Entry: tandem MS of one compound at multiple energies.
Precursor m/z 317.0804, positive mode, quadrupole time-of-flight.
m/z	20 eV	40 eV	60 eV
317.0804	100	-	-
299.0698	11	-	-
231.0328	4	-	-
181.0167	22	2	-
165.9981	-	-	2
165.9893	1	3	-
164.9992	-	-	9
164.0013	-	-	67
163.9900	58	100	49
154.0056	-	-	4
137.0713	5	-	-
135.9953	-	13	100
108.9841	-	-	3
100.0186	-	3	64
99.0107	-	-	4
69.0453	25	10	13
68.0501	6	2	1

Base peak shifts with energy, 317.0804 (C15H14ClN4O2+) first, then 135.9953 (C7H3ClN+) at the top of the ramp.
ADDUCT: [M+H]+
FRAGMENTS: 299.0698 C15H12ClN4O+; 181.0167 C8H6ClN2O+; 163.9900 C8H3ClNO+; 135.9953 C7H3ClN+; 100.0186 C7H2N+; 69.0453 C3H5N2+
FORMULA: C15H13ClN4O2
SMILES: N#Cc1ccc(Cl)c(C(=O)NC2CC(O)C2n2cccn2)c1
NAME: 2-chloro-5-cyano-N-[(1S,2R,3R)-3-hydroxy-2-(1H-pyrazol-1-yl)cyclobutyl]benzamide
